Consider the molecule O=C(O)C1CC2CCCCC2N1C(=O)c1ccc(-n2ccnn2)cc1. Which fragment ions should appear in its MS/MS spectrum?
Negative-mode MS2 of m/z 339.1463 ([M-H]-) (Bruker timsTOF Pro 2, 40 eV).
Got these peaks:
strong (>30%): 144.0555
medium (5-30%): 116.0505 265.1339 237.1383
weak (<5%): 150.0923 183.0563 267.1476 239.1550
Ion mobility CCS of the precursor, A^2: 190.3
